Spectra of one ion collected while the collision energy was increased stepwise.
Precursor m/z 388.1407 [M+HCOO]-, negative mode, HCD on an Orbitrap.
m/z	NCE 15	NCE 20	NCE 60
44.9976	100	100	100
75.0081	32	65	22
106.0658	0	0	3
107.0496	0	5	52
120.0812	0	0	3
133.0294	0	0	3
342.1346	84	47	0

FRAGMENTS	342.1346 C19H20NO5-; 107.0496 C7H7O-; 44.9976 CHO2-
FORMULA	C19H21NO5
SMILES	Cc1ccccc1OCC(=O)NCC(C)(O)c1ccc2c(c1)OCO2
